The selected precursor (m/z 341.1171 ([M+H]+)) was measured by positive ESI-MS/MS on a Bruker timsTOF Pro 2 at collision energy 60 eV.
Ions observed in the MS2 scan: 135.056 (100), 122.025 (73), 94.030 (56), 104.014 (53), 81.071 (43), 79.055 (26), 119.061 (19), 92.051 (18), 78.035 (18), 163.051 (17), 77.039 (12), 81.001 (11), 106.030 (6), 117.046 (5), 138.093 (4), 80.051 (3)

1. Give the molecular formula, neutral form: C15H20N2O5S
2. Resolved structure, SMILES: CN(C(=O)c1cccc(C(=O)O)n1)C1CCCCC1S(C)(=O)=O
